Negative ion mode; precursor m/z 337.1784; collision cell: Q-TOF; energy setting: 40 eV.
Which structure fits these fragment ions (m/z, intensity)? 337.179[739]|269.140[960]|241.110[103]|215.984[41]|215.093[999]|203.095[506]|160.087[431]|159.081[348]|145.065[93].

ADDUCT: [M-H]-
NEUTRAL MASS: 338.1855
PRECURSOR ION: C18H21N6O-
FRAGMENTS: 269.140 C15H17N4O-; 215.093 C11H11N4O-; 203.095 C10H11N4O-
FORMULA: C18H22N6O
RDBE: 11
GROUPS: amide; aniline nitrogen; benzene ring; piperidine; imidazole; pyrazole
SMILES: CN(C)c1nc2cc(C(=O)N3CCCCC3c3cc[nH]n3)ccc2[nH]1
